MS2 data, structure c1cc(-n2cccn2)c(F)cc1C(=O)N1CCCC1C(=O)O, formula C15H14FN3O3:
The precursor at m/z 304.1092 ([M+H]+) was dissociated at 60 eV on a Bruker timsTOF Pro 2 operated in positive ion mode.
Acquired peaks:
83.030; 3 / 107.030; 32 / 108.025; 23 / 114.034; 20 / 120.024; 3 / 133.046; 15 / 134.041; 100 / 141.046; 27 / 160.044; 10 / 161.052; 42 / 189.047; 13
